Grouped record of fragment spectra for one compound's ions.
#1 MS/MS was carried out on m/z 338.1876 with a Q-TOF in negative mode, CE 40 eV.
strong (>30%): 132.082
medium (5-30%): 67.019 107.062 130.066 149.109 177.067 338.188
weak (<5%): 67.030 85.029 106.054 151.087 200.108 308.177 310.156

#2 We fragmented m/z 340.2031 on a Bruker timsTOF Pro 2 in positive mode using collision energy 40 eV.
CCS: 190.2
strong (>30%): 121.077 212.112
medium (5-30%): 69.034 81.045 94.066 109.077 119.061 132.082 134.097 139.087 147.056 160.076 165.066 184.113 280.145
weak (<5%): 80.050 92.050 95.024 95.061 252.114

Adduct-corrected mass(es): 339.1949 from 338.1876 as [M-H]-, 339.1958 from 340.2031 as [M+H]+.
Q: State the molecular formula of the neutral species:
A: C20H25N3O2
Q: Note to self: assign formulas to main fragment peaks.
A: from the [M+H]+ precursor, 165.066 C8H9N2O2+; 147.056 C8H7N2O+; 139.087 C7H11N2O+; 121.077 C7H9N2+; 119.061 C7H7N2+
Q: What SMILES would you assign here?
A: CC(C)n1nccc1C1OCCC1C(=O)Nc1ccc2c(c1)CCC2
Q: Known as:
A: (2S,3S)-N-(2,3-dihydro-1H-inden-5-yl)-2-[1-(propan-2-yl)-1H-pyrazol-5-yl]oxolane-3-carboxamide
